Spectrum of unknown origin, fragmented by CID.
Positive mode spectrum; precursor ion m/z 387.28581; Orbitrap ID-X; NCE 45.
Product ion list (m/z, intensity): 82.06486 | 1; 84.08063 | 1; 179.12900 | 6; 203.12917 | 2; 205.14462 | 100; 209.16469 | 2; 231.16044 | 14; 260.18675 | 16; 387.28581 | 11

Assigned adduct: [M+H]+. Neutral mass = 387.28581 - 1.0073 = 386.2785 Da.
Filtering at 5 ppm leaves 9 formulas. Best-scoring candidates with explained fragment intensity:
C21H42N2S2 -1.1 ppm, 2%
C20H38N2O5 +1.2 ppm, 14%
C21H34N6O -2.3 ppm, 100%
C21H39FN2OS +4.7 ppm, 3%
C21H34N6O explains m/z 179.12900 as C9H15N4+, a fragment for which C20H38N2O5 has no subformula.
Of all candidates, C21H34N6O explains the product ions best (-2.3 ppm, RDBE 8).
Taking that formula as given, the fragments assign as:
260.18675 C14H22N5+, loss of C7H13NO
231.16044 C13H19N4+, loss of C8H16N2O
205.14462 C11H17N4+, loss of C10H18N2O
179.12900 C9H15N4+, loss of C12H20N2O
Identified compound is 1-(azepan-1-yl)-2-{4-[2-methyl-6-(pyrrolidin-1-yl)pyrimidin-4-yl]piperazin-1-yl}ethan-1-one; C21H34N6O; Cc1nc(N2CCCC2)cc(N2CCN(CC(=O)N3CCCCCC3)CC2)n1
